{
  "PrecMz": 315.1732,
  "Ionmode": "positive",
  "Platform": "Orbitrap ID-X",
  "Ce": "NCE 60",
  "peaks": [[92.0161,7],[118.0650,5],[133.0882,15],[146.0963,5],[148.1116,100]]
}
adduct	[M+H]+
precursor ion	C15H27N2O3S+
formula	C15H26N2O3S
groups	alcohol, secondary amine, sulfonamide, benzene ring
smiles	CC(NCCC(C)(C)O)c1ccc(S(=O)(=O)N(C)C)cc1
